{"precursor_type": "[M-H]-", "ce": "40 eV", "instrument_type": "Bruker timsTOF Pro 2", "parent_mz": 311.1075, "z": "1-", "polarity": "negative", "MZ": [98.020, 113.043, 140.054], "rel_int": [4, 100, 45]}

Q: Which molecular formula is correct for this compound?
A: C14H20N2O4S
Q: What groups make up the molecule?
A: carboxylic acid, amide, morpholine, thiazole
Q: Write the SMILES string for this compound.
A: CC(C)(C)c1ncsc1C(=O)N1CCOC(CC(=O)O)C1
